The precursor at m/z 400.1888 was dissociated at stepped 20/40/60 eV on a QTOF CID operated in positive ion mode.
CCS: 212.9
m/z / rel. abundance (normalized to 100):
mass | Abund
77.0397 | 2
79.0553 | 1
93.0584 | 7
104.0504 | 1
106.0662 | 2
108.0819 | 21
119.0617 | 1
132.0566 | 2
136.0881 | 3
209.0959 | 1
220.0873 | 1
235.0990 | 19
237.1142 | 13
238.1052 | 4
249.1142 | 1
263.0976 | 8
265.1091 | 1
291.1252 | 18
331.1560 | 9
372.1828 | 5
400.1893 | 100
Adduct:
[M+H]+
Possible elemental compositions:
C19H30NO6P (+1.1 ppm), C22H21N7O (+1.9 ppm), C17H35FNO2PS2 (-3.9 ppm), C12H27F2N9S2 (+4.1 ppm), C15H27F6NO4 (-7.3 ppm); 87 CHNOPSFCl formulas within 10 ppm
Based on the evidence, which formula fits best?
C22H21N7O
Precursor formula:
C22H22N7O+
Predicted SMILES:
Cn1nnc2c1CC(C(=O)Nc1ccc(-c3nc(-c4ccccc4)n[nH]3)cc1)CC2
